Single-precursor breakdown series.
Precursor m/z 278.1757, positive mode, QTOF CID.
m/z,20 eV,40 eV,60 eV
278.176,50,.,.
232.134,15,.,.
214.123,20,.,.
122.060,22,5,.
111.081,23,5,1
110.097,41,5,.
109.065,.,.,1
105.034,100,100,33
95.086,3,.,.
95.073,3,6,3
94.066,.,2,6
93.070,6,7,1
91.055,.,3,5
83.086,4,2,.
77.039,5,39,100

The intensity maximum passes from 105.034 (C7H5O+) at low energy to 77.039 (C6H5+) at high energy.
- What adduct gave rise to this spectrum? [M+H]+
- For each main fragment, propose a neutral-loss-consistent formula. 232.134 C14H18NO2+, 214.123 C14H16NO+, 122.060 C7H8NO+, 111.081 C7H11O+, 110.097 C7H12N+, 105.034 C7H5O+, 77.039 C6H5+
- Suggest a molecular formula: C16H23NO3
- SMILES: CCOC1CC(CO)(NC(=O)c2ccccc2)C1(C)C
